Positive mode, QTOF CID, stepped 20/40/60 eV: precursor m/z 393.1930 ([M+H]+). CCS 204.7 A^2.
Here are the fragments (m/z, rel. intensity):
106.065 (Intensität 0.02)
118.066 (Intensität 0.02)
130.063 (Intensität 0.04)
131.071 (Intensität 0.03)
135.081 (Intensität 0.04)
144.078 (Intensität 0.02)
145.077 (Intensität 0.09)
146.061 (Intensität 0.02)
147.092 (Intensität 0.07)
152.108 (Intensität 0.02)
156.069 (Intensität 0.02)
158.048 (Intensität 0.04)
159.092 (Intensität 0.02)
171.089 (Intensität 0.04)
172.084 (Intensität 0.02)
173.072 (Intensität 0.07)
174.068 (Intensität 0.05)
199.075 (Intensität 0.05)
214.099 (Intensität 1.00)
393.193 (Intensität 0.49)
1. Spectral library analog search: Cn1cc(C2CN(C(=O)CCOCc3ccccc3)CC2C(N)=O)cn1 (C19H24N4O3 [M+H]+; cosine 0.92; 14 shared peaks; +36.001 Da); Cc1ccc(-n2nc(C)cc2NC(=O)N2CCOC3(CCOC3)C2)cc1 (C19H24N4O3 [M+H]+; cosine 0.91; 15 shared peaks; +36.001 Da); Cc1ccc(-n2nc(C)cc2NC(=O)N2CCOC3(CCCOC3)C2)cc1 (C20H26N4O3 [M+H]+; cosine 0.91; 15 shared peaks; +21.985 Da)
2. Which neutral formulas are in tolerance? C22H24N4O3 (+2.3 ppm), C22H32O2S2 (+3.4 ppm), C20H23F3N4O (+8.5 ppm); 91 CHNOPSFCl formulas within 10 ppm
3. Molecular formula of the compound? C22H24N4O3
4. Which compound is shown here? N'-[2-(2-methoxyphenyl)ethyl]-N-[3-methyl-1-(4-methylphenyl)-1H-pyrazol-5-yl]ethanediamide
5. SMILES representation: COc1ccccc1CCNC(=O)C(=O)Nc1cc(C)nn1-c1ccc(C)cc1
